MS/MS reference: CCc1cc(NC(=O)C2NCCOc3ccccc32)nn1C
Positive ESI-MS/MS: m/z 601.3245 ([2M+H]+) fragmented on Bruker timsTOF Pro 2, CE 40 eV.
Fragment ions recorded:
Ion m/z	Rel. Int.	Ion
301.1651	100	C16H21N4O2+
256.1459	12	C15H18N3O+
154.0998	13
148.0767	83	C9H10NO+
126.1020	27	C6H12N3+
